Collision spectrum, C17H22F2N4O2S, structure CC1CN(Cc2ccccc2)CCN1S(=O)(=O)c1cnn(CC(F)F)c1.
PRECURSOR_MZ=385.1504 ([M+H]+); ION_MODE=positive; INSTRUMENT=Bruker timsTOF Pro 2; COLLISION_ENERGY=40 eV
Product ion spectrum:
(91.0546 100) (134.0968 28) (97.0763 5) (98.0839 3)
Collision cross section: 189.9
